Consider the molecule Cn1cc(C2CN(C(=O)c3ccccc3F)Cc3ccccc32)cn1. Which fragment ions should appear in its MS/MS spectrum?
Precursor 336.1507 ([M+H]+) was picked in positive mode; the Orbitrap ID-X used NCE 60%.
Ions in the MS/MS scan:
mz 83.0600 intensity 6 C4H7N2+
mz 113.0393 intensity 3
mz 115.0538 intensity 5 C9H7+
mz 123.0236 intensity 100 C7H4FO+
